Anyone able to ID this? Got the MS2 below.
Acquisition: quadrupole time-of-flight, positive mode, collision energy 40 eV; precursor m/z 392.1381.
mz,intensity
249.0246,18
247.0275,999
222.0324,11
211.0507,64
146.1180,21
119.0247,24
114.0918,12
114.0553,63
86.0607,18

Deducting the [M+H]+ adduct from the precursor gives 392.1381 - 1.0073 = 391.1308 Da.
Neutral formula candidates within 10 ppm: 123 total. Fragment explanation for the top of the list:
C11H22N9O3PS +1.1 ppm, 100%
C17H21N5O4S -1.5 ppm, 99%
C15H15F2N9O2 -2.2 ppm, 99%
C19H22ClN3O4 +2.4 ppm, 99%
C25H17N3O2 -3.2 ppm, 99%
Fragment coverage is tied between C19H22ClN3O4 and C11H22N9O3PS; the assignment is C19H22ClN3O4 (+2.4 ppm, RDBE 10).
The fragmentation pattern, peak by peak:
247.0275 C12H8ClN2O2+, loss of C7H15NO2
211.0507 C12H7N2O2+, loss of C7H16ClNO2
114.0553 C5H8NO2+, loss of C14H15ClN2O2
Fragment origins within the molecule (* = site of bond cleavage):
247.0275 *C(=O)Nc1ccnc(Oc2ccccc2Cl)c1
211.0507 *C(=O)Nc1ccnc(Oc2ccccc2*)c1
114.0553 *C(=O)N1CCOCC1*
Answer: C19H22ClN3O4, COCCC1COCCN1C(=O)Nc1ccnc(Oc2ccccc2Cl)c1
